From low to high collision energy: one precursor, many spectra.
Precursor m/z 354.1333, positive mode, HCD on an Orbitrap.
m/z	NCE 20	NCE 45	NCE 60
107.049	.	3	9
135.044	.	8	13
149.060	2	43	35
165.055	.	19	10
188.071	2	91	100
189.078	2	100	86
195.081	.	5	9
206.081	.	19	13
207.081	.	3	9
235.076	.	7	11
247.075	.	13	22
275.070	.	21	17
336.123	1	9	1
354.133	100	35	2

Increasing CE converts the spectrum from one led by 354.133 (C20H20NO5+) to one led by 188.071 (C11H10NO2+).
ADDUCT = [M]+
FORMULA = C20H20NO5+
CLASS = Protoberberine alkaloids and derivatives
SMILES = C[N+]12CCc3cc4c(cc3C1(O)Cc1ccc3c(c1C2)OCO3)OCO4
NAME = Hydroprotopine
